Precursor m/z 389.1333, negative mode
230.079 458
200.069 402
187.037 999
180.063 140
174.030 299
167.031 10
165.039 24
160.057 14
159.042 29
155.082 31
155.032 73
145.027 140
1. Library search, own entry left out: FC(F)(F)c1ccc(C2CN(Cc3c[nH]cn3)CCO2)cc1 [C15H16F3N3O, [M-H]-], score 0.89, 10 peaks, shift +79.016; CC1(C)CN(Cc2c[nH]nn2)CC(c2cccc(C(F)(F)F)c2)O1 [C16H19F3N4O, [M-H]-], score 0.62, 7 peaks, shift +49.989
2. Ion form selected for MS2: [M+HCOO]-
3. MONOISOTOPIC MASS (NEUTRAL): 344.1348
4. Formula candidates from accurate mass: C11H25FN4O3S2 (-0.3 ppm), C16H19F3N2O3 (+0.9 ppm), C10H21FN4O8 (+2.2 ppm), C11H20N8O3S (-8.2 ppm); 70 CHNOPSFCl formulas within 10 ppm
5. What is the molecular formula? C16H19F3N2O3
6. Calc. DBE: 7
7. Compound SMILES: O=C(NC1CCOC1)N1CCOC(c2ccc(C(F)(F)F)cc2)C1
8. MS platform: Bruker timsTOF Pro 2
9. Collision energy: 40 eV
10. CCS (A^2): 188.7
